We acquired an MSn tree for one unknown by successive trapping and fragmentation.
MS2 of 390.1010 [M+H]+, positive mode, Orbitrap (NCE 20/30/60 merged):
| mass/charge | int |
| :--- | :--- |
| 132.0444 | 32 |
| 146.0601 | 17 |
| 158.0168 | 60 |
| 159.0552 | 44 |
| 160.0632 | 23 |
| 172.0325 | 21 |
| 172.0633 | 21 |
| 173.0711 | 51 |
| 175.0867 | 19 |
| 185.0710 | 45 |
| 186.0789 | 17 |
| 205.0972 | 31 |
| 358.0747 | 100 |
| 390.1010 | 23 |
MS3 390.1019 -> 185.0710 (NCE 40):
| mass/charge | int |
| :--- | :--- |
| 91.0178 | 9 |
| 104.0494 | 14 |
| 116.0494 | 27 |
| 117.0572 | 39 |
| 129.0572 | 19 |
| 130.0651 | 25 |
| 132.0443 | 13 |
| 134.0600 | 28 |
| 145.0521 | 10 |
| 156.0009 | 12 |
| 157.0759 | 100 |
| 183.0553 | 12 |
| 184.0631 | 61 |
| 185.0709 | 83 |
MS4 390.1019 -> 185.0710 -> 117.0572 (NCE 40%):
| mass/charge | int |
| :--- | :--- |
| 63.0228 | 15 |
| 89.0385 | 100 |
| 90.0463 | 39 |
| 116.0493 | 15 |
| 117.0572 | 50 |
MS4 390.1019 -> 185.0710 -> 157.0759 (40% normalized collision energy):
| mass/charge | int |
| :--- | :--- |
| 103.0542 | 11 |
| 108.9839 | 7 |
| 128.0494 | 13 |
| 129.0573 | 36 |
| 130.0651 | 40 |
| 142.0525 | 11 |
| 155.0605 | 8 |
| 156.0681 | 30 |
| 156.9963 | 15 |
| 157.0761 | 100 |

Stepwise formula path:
C19H18ClFN3O3+ -(C8H9ClFNO2)-> C11H9N2O+ -(C3H2NO)-> C8H7N+
C19H18ClFN3O3+ -(C8H9ClFNO2)-> C11H9N2O+ -(CO)-> C10H9N2+
1. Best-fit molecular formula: C19H17ClFN3O3
2. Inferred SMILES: COCc1nc2cc(NC3CCN(c4ccc(F)c(Cl)c4)C3=O)ccc2o1
